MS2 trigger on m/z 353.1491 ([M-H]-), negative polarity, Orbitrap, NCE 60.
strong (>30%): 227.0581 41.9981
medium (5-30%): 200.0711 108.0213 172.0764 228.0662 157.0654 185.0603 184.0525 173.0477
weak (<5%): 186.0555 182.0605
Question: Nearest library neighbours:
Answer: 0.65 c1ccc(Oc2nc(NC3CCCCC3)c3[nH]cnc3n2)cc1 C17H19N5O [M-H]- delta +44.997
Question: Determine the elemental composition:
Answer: C20H22N2O4
Question: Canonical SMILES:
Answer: c1c(OC(=O)NC2CCCCC2)ccc(O)c1-c1cccc(C(N)=O)c1
